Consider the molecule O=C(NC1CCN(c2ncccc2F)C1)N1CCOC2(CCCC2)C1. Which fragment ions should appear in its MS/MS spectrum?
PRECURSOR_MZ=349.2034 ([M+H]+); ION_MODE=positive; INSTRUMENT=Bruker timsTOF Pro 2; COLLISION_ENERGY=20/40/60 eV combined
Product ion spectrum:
81.0701	14	C6H9+
96.0248	5	C5H3FN+
99.0804	6	C6H11O+
125.0515	5	C6H6FN2+
142.1232	23	C8H16NO+
165.0830	25	C9H10FN2+
208.0888	100	C10H11FN3O+
349.2035	31	C18H26FN4O2+
